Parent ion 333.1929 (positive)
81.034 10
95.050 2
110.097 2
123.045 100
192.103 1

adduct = [M+H]+
formula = C17H24N4O3
fragments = 123.045 C7H7O2+, 81.034 C5H5O+
groups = amide, tertiary amine, piperidine, furan
smiles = C1(NC(=O)c2cc(C)oc2C)CCN(C(C)c2nnc(C)o2)CC1
instrument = Bruker timsTOF Pro 2
collision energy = 60 eV
ccs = 183.5
